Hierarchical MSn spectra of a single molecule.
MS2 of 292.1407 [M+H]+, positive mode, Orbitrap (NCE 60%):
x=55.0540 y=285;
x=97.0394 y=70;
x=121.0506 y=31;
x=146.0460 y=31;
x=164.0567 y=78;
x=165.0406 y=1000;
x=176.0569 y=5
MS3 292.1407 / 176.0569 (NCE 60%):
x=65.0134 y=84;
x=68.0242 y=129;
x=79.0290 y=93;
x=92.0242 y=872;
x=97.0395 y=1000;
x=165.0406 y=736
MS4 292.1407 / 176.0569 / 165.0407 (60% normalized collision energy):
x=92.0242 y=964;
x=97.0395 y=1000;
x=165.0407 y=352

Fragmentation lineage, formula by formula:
C13H18N5O3+, minus C6H12O2 gives C7H6N5O+
{"formula": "C13H17N5O3", "smiles": "CCC(CC)(CNC(=O)c1nc2ncccn2n1)C(=O)O"}
